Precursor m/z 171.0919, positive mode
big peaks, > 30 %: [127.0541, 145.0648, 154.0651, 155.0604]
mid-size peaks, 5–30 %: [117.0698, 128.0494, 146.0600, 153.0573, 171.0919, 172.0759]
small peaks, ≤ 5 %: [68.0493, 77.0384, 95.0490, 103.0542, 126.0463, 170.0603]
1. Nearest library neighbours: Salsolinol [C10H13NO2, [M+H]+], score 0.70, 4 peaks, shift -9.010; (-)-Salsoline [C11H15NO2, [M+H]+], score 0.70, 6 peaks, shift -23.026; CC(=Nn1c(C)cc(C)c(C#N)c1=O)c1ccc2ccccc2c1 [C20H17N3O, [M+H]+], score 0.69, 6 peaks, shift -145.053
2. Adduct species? [M+H]+
3. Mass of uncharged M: 170.0844
4. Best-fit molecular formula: C11H10N2
5. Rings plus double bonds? 8
6. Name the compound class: Organoheterocyclic compounds > Pyridines and derivatives > Phenylpyridines
7. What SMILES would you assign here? c1ccccc1-c1ccc(N)nc1
8. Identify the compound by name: 2-Amino-5-phenylpyridine
9. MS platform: Orbitrap ID-X
10. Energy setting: NCE 60
